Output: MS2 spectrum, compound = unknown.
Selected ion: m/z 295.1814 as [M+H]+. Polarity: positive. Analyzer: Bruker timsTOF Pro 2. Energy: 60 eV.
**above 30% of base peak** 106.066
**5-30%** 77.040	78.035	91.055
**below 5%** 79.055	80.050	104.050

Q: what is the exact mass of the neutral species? 294.1732
Precursor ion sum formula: C19H23N2O+
Which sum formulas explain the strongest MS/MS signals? 106.066 C7H8N+, 91.055 C7H7+, 79.055 C6H7+, 78.035 C5H4N+, 77.040 C6H5+
Interpret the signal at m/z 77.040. C6H5+
The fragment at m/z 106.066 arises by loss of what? C12H15NO
Key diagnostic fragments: 91.055 = benzyl/tropylium; 77.040 = phenyl
Provide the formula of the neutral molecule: C19H22N2O
Calc. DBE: 10
Substructures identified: amide, benzene ring, pyridine
Any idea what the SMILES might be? O=C(NCCc1ccncc1)C1(Cc2ccccc2)CCC1
